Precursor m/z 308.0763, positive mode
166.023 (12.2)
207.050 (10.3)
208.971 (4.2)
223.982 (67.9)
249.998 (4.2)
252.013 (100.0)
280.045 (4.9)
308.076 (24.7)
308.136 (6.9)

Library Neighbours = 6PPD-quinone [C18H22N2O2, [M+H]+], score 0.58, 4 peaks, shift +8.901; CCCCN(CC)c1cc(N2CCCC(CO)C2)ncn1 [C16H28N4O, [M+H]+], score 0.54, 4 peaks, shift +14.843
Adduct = [M+H]+
Neutral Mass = 307.0684
Formula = C14H18BrN3
Smiles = CCCCN(CC)c1ncnc2ccc(Br)cc12
Instrument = Orbitrap ID-X
Collision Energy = NCE 45%
